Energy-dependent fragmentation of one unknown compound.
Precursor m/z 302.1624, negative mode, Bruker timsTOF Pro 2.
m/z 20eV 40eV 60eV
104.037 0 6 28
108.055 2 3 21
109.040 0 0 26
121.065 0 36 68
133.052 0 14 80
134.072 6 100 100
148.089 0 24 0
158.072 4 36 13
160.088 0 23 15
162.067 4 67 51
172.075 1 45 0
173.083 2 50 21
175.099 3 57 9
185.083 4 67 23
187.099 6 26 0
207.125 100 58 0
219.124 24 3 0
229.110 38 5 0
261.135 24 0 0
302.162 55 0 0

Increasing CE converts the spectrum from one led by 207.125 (C10H15N4O-) to one led by 134.072 (C7H8N3-).
ADDUCT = [M-H]-
FRAGMENTS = 261.135 C13H17N4O2-; 229.110 C12H13N4O-; 219.124 C11H15N4O-; 207.125 C10H15N4O-; 187.099 C10H11N4-; 185.083 C10H9N4-; 175.099 C9H11N4-; 173.083 C9H9N4-
FORMULA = C15H21N5O2
SMILES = [nH]1nc(C2CC2)nc1C1CC(OC)CN1Cc1cc(C)no1
NAME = 3-cyclopropyl-5-[(2S,4R)-4-methoxy-1-[(3-methyl-1,2-oxazol-5-yl)methyl]pyrrolidin-2-yl]-1H-1,2,4-triazole
